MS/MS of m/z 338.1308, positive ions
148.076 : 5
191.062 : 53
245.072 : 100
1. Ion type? [M+H]+
2. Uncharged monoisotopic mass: 337.1227
3. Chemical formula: C19H16FN3O2
4. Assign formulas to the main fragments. 245.072 C13H10FN2O2+; 191.062 C10H8FN2O+
5. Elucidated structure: O=C(CCn1nc(-c2ccc(F)cc2)ccc1=O)Nc1ccccc1
6. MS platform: Bruker timsTOF Pro 2
7. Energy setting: 20 eV
8. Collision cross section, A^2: 183.1
